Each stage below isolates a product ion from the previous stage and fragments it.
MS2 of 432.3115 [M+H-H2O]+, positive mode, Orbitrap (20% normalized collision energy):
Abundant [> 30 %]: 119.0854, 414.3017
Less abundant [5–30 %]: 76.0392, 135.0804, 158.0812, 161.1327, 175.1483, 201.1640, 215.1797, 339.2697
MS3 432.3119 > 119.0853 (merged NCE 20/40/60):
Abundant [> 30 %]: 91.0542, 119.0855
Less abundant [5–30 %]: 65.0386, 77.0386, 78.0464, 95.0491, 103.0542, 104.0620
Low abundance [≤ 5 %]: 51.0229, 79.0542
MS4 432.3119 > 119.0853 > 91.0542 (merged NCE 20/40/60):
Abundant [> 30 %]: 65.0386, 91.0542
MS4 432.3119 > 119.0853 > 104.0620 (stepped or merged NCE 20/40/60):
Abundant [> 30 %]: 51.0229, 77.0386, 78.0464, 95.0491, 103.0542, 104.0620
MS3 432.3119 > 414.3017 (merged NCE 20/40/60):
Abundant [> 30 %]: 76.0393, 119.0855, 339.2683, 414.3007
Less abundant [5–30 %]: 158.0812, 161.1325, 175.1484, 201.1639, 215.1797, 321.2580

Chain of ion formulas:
C26H42NO4+ -(C17H31NO4)-> C9H11+ -(C2H4)-> C7H7+
C26H42NO4+ -(C17H31NO4)-> C9H11+ -(CH3)-> C8H8+
C26H42NO4+ -(H2O)-> C26H40NO3+
FORMULA	C26H43NO5
NP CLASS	Terpenoids > Steroids
SMILES	C(C)(CCC(=O)NCC(=O)O)C1CCC2C3C(O)CC4CC(O)CCC4(C)C3CCC12C
REPORTED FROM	Homo sapiens
